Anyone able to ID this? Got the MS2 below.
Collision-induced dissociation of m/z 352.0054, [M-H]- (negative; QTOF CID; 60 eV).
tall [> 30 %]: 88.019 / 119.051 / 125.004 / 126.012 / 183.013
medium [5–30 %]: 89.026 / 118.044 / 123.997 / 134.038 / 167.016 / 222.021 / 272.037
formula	C15H12ClNO5S
name	2-chloro-5-(2,3-dihydro-1-benzofuran-5-sulfonamido)benzoic acid
smiles	O=C(O)c1cc(NS(=O)(=O)c2ccc3c(c2)CCO3)ccc1Cl
